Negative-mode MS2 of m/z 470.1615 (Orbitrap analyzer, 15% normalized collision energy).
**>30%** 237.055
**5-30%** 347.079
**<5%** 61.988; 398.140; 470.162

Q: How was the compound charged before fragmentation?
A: [M-H]-
Q: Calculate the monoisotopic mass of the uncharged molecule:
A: 471.1682
Q: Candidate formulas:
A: C13H33Cl2FN7O4P (-1.1 ppm), C28H25NO6 (+1.2 ppm), C11H32ClFN9O4PS (-4.3 ppm), C12H32Cl2FN9O3S (-4.7 ppm); 128 CHNOPSFCl formulas within 5 ppm
Q: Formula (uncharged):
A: C28H25NO6
Q: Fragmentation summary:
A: 347.079 C20H13NO5-, 237.055 C15H9O3-
Q: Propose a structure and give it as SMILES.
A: O(c1ccc2c(-c3ccccc3)cc(=O)oc2c1)C(C)C(=O)NC(Cc1ccccc1)C(=O)OC
Q: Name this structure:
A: EiM07-19709
